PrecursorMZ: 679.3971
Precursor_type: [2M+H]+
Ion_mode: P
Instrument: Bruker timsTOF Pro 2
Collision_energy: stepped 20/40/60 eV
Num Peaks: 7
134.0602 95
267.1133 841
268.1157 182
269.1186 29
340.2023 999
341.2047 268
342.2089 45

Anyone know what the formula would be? C20H25N3O2. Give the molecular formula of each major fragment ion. 340.2023 C20H26N3O2+, 267.1133 C16H15N2O2+, 134.0602 C8H8NO+. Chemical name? N-(butan-2-yl)-3-methyl-4-[3-(pyridin-4-yl)propanamido]benzamide. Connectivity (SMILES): c1cc(NC(=O)CCc2ccncc2)c(C)cc1C(=O)NC(C)CC.
